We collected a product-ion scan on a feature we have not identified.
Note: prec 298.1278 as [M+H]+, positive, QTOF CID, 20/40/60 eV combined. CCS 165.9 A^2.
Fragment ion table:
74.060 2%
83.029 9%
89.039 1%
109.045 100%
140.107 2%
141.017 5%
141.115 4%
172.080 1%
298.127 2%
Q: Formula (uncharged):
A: C15H20FNO2S
Q: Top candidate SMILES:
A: CC(C(=O)NC1CCCC1)S(=O)Cc1ccc(F)cc1
